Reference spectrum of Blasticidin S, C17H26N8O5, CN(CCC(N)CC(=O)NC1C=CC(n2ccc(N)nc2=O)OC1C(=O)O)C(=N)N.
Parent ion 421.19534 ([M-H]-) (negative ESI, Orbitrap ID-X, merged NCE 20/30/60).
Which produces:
- [41.99802,46] [CNO-]
- [67.02956,23] [C3H3N2-]
- [96.04486,64] [C5H6NO-]
- [110.03533,100] [C4H4N3O-]
- [210.13504,45]
- [224.13942,60] [C11H18N3O2-]
- [228.14541,24] [C9H18N5O2-]
- [266.16100,44] [C12H20N5O2-]
- [310.15099,43] [C13H20N5O4-]
- [334.19866,26] [C15H24N7O2-]
- [335.18262,26] [C15H23N6O3-]
- [421.19477,72] [C17H25N8O5-]
